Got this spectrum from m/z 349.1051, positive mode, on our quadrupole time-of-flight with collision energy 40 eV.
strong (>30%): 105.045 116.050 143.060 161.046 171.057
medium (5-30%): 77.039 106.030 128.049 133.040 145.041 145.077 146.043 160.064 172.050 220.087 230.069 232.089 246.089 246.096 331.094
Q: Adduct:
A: [M+H]+
Q: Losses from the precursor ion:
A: H2O (water) to 331.094
Q: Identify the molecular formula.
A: C17H12N6O3
Q: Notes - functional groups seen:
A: carboxylic acid; amide; benzene ring; pyrazole
Q: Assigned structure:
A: O=C(O)c1cc(C(=O)Nc2ccc3[nH]nnc3c2)n(-c2ccccc2)n1
Q: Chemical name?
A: 5-[(1H-1,2,3-benzotriazol-5-yl)carbamoyl]-1-phenyl-1H-pyrazole-3-carboxylic acid
